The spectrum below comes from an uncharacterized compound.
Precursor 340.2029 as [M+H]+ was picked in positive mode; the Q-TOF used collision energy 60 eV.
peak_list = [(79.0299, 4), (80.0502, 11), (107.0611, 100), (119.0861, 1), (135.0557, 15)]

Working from [M+H]+: M = 340.2029 - 1.0073 = 339.1956 Da.
Searched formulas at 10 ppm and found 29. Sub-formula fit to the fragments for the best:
C13H25N9S +0.8 ppm, 100%
C20H25N3O2 +2.8 ppm, 100%
C15H26ClN7 +5.3 ppm, 100%
C15H23F2N7 -7.9 ppm, 100%
The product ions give C20H25N3O2 and C13H25N9S the same support; formula: C20H25N3O2 (+2.8 ppm, RDBE 10).
Assign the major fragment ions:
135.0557 C7H7N2O+, loss of C13H19NO
107.0611 C6H7N2+, loss of C14H19NO2
80.0502 C5H6N+, loss of C15H20N2O2
79.0299 C4H3N2+, loss of C16H23NO2
Fragment-to-structure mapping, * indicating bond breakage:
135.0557 *C(=O)CCc1ccncn1
107.0611 *CCc1ccncn1
79.0299 *c1ccncn1
The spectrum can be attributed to 1-[2-(2,5-dimethylphenyl)-5-methylmorpholin-4-yl]-3-(pyrimidin-4-yl)propan-1-one, C20H25N3O2, Cc1ccc(C)c(C2CN(C(=O)CCc3ccncn3)C(C)CO2)c1.
